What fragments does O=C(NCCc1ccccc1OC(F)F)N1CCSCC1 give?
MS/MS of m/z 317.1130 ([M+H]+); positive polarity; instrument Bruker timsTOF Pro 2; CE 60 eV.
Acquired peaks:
<peaks>
pic 70.0287 intensité 14.4
pic 76.0217 intensité 100.0
pic 77.0385 intensité 22.4
pic 78.0176 intensité 5.6
pic 87.0263 intensité 6.7
pic 91.0549 intensité 8.2
pic 103.0545 intensité 28.1
pic 104.0531 intensité 69.0
pic 106.0491 intensité 3.9
pic 118.0652 intensité 12.0
pic 120.0810 intensité 9.5
pic 121.0648 intensité 8.1
pic 128.0500 intensité 14.6
pic 130.0326 intensité 4.7
pic 131.0498 intensité 8.7
pic 148.0755 intensité 4.7
</peaks>
Collision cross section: 166.6
